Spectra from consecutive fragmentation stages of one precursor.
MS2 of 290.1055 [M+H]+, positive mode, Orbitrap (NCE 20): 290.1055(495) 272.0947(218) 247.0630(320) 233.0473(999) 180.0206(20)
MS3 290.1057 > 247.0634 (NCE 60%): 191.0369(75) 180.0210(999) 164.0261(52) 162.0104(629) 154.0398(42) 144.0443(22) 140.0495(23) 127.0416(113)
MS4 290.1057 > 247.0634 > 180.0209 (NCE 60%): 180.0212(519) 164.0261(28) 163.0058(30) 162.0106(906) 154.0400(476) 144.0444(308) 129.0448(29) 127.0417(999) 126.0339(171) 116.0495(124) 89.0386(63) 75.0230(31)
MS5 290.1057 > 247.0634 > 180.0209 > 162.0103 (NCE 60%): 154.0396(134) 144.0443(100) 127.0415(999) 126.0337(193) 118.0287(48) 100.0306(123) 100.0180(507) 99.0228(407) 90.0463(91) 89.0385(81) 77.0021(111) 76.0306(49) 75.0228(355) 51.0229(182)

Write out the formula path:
C15H17ClN3O+ -(C2H5N)-> C13H12ClN2O+
From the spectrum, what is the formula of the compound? C15H16ClN3O
Candidate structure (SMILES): CN1CCN(C(=O)c2cc(Cl)c3ccccc3n2)CC1
